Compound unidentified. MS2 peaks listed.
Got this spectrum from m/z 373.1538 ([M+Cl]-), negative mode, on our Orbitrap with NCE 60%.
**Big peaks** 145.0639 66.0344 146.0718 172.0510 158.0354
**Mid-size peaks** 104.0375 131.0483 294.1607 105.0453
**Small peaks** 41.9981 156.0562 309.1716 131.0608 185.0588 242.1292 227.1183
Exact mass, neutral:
338.1855
Precursor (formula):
C18H22ClN6O-
m/z 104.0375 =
C6H4N2-
Neutral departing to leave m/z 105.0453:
C12H17ClN4O
Characteristic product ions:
41.9981 = cyanate
Suggest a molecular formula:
C18H22N6O
Which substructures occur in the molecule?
amide, benzene ring
Tentative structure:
Cc1nnnn1-c1cccc(NC(=O)C(CC(C)C)n2cccc2)c1
